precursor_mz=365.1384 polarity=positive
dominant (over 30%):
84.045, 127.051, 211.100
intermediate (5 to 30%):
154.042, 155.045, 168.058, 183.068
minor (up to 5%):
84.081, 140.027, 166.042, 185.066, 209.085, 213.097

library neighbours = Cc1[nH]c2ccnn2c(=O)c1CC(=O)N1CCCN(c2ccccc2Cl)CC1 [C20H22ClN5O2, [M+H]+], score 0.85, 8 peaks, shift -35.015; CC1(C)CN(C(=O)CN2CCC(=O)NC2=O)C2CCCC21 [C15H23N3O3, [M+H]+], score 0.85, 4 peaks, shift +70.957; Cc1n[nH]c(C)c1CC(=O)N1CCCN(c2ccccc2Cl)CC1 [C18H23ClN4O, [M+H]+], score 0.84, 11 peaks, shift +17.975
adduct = [M+H]+
formula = C17H21ClN4O3
fragments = 211.100 C11H16ClN2+, 127.051 C5H7N2O2+, 84.045 C4H6NO+
groups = amide; imide; aniline nitrogen; urea; benzene ring; aryl chloride
smiles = O=C1CCN(CC(=O)N2CCCN(c3ccccc3Cl)CC2)C(=O)N1
name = 1-{2-[4-(2-chlorophenyl)-1,4-diazepan-1-yl]-2-oxoethyl}-1,3-diazinane-2,4-dione
instrument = Bruker timsTOF Pro 2
collision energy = 40 eV
ccs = 178.7
